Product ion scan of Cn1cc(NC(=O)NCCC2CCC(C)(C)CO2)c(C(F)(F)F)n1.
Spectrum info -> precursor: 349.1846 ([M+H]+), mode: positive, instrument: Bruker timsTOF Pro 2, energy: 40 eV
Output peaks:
- 70.0653 ... 7 = C4H8N+
- 71.0492 ... 8 = C4H7O+
- 79.0544 ... 6 = C6H7+
- 81.0701 ... 45 = C6H9+
- 95.0857 ... 7 = C7H11+
- 114.0555 ... 12 = C5H8NO2+
- 123.1172 ... 21 = C9H15+
- 146.0531 ... 100
- 149.0470 ... 17
- 150.0303 ... 11
- 158.1549 ... 6 = C9H20NO+
- 166.0595 ... 74 = C5H7F3N3+
- 169.0531 ... 17
- 172.0326 ... 26
- 189.0590 ... 7
- 192.0388 ... 9 = C6H5F3N3O+
